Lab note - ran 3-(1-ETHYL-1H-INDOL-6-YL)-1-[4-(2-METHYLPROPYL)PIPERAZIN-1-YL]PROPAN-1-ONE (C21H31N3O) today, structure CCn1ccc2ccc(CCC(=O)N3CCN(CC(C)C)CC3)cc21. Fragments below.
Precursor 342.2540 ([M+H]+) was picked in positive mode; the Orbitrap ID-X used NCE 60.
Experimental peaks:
44.0493:3[C2H6N+] 57.0696:5[C4H9+] 87.0914:17[C4H11N2+] 100.1118:5[C6H14N+] 143.1542:40[C8H19N2+] 158.0964:100[C11H12N+]
